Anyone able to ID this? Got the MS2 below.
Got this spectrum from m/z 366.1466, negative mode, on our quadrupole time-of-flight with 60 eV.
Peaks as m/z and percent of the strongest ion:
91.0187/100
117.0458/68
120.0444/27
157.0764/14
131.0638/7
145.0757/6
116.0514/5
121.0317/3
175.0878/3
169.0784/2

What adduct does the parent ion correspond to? [M-H]-. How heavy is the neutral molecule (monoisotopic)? 367.1532. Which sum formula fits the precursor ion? C20H20N3O4-. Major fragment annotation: 131.0638 C8H7N2-, 116.0514 C8H6N-, 91.0187 C6H3O-. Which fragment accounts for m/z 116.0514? C8H6N-. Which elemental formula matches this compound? C20H21N3O4. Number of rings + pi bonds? 12. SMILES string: O=C(CNc1ccccc1N1CCCC1=O)NCc1ccc2c(c1)OCO2.
